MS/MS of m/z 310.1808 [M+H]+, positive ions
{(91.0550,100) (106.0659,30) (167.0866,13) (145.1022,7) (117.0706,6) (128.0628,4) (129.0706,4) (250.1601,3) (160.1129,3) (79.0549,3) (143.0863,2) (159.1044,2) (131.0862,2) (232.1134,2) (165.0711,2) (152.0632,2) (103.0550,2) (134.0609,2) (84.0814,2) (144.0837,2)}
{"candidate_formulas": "C12H25ClFN5O (+1.2 ppm), C20H23NO2 (+2.1 ppm), C10H24FN7OS (-3.8 ppm), C15H23F4NO (+6.3 ppm), C13H28FN3S2 (+8.6 ppm); 22 CHNOPSFCl formulas within 10 ppm", "formula": "C20H23NO2", "fragments": "145.1022 C11H13+, 106.0659 C7H8N+, 91.0550 C7H7+", "smiles": "COC(C(=O)NCC1(c2ccccc2)CCC1)c1ccccc1", "name": "2-methoxy-2-phenyl-N-[(1-phenylcyclobutyl)methyl]acetamide", "instrument": "Bruker timsTOF Pro 2", "collision_energy": "40 eV", "ccs": "170.5"}
